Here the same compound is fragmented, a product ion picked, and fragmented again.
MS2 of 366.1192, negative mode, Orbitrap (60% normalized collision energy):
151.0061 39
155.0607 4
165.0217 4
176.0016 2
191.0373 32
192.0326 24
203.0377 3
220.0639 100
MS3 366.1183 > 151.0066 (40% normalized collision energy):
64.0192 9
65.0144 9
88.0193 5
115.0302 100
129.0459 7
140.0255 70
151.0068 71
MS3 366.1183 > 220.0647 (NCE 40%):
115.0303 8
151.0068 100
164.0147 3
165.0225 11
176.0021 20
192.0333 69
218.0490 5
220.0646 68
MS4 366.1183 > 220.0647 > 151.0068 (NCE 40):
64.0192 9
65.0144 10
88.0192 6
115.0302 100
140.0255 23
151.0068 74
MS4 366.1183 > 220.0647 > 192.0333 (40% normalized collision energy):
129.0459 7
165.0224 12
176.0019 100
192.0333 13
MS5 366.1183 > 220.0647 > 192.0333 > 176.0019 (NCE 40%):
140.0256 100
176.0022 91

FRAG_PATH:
C18H19ClF2N3O- -(C11H15F2NO)-> C7H4ClN2-
C18H19ClF2N3O- -(C7H8F2O)-> C11H11ClN3- -(C4H7N)-> C7H4ClN2-
C18H19ClF2N3O- -(C7H8F2O)-> C11H11ClN3- -(C2H4)-> C9H7ClN3- -(CH4)-> C8H3ClN3-
PRECURSOR_TYPE: [M-H]-. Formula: C18H20ClF2N3O. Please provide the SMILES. O=C(C1CCC(F)(F)CC1)N1CCCC1c1nc2ccc(Cl)cc2[nH]1.
